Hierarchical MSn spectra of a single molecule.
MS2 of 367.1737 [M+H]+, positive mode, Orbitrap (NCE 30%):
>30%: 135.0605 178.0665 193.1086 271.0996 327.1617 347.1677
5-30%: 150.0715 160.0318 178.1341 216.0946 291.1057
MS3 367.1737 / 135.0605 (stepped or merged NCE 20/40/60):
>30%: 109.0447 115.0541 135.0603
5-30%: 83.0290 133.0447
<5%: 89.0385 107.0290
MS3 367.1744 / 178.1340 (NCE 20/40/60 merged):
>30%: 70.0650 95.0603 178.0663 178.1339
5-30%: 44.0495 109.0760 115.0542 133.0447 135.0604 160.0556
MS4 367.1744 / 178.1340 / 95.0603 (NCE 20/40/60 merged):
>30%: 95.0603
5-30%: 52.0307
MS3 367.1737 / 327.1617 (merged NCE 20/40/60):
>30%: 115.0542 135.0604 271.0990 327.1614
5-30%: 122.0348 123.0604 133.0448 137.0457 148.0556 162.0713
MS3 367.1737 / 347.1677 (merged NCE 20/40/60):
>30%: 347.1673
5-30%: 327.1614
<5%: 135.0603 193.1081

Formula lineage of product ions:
C18H22F3N4O+, minus C9H14F2N4O gives C9H8F+
C18H22F3N4O+, minus F2H2 gives C18H20FN4O+
C18H22F3N4O+, minus FH gives C18H21F2N4O+
{"formula": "C18H21F3N4O", "smiles": "CC(C)Cn1ncc(NC(=O)N2CCc3cc(F)ccc3C2)c1C(F)F"}
